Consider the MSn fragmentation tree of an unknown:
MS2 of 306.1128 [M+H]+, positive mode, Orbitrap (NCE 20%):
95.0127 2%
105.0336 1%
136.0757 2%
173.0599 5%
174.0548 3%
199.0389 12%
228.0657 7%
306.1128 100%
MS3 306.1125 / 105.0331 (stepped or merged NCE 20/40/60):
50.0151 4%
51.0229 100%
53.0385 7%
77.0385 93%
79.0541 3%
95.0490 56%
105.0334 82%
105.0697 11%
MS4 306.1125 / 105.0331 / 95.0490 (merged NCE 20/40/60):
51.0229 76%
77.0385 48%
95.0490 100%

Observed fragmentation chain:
C19H16NO3+, minus C12H11NO2 gives C7H5O+
Question: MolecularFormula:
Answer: C19H15NO3
Question: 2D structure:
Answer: Cc1cccc(NC(=O)c2ccc(C(=O)c3ccccc3)o2)c1
